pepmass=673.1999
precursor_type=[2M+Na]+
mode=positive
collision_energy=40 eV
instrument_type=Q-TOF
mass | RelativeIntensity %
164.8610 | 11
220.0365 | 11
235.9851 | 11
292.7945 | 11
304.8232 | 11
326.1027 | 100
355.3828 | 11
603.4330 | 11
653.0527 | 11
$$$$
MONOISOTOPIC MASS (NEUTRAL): 325.1038
Which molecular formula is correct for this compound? C15H14F3N3O2
Which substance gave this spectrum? N-{[3-(trifluoromethyl)-1,2,4-oxadiazol-5-yl]methyl}-1,2,3,4-tetrahydronaphthalene-1-carboxamide
SMILES: O=C(NCc1nc(C(F)(F)F)no1)C1CCCc2ccccc21
